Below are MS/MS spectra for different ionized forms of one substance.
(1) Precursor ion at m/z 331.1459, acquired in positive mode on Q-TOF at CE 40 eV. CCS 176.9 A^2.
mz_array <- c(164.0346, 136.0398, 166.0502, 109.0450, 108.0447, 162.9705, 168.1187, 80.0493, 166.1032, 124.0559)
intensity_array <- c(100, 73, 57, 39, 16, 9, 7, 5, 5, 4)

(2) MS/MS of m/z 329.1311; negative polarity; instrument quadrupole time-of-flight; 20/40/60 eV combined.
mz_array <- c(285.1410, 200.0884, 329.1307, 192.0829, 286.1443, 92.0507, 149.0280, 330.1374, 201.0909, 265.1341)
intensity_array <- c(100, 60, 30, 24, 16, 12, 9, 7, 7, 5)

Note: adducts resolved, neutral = 330.1386 from 331.1459 as [M+H]+; 330.1384 from 329.1311 as [M-H]-.
Question: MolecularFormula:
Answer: C18H19FN2O3
Question: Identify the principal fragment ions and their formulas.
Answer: from the [M-H]- precursor, 285.1410 C17H18FN2O-, 265.1341 C17H17N2O-, 192.0829 C11H11FNO-, 149.0280 C8H4FNO-, 92.0507 C6H6N-
Question: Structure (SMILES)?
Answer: CCCN(Cc1ccccc1F)C(=O)c1cc(C(=O)O)cnc1C
